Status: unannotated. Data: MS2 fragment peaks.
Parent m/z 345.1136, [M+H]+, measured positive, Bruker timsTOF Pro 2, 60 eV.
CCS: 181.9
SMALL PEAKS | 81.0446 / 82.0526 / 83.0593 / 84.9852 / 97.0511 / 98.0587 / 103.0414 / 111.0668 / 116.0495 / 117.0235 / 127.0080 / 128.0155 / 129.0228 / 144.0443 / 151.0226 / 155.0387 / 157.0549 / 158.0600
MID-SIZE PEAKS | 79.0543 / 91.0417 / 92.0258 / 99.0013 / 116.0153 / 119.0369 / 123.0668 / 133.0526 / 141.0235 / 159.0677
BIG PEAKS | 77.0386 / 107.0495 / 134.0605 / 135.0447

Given [M+H]+, one obtains M = 345.1136 - 1.0073 = 344.1063 Da.
Considering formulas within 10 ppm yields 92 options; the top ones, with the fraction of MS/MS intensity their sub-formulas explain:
C12H17FN6O3S -1.1 ppm, 100%
C15H16N6O2S +2.3 ppm, 100%
C13H21N4O3PS -2.5 ppm, 100%
C14H21ClN4O2S -3.1 ppm, 100%
C14H18ClFN4O3 +3.4 ppm, 100%
Tie-break: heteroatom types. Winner C15H16N6O2S (+2.3 ppm, RDBE 11); runner-up C12H17FN6O3S needs more element kinds.
Working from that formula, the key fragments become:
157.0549 C5H9N4S+, loss of C10H8N2O2
141.0235 C4H5N4S+, loss of C11H12N2O2
123.0668 C5H7N4+, loss of C10H10N2O2S
117.0235 C2H5N4S+, loss of C13H12N2O2
107.0495 C7H7O+, loss of C8H10N6OS
99.0013 C3H3N2S+, loss of C12H14N4O2
92.0258 C4H2N3+, loss of C11H15N3O2S
79.0543 C6H7+, loss of C9H10N6O2S
77.0386 C6H5+, loss of C9H12N6O2S; phenyl
Hit: 4-cyclopropyl-5-({[5-(4-methoxyphenyl)-1,2,4-oxadiazol-3-yl]methyl}sulfanyl)-4H-1,2,4-triazol-3-amine, C15H16N6O2S, COc1ccc(-c2nc(CSc3nnc(N)n3C3CC3)no2)cc1
